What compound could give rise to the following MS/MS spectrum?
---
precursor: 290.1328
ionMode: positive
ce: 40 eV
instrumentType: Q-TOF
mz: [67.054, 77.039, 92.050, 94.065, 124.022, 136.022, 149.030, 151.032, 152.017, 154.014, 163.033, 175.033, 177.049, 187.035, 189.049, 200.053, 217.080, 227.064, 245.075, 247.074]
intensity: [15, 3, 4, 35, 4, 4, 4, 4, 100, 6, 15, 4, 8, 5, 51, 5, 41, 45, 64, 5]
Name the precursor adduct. [M+H]+. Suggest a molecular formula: C15H19N3OS. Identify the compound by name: 1-(1,3-benzothiazol-2-yl)-N,N-dimethylpiperidine-3-carboxamide. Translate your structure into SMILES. CN(C)C(=O)C1CCCN(c2nc3ccccc3s2)C1.
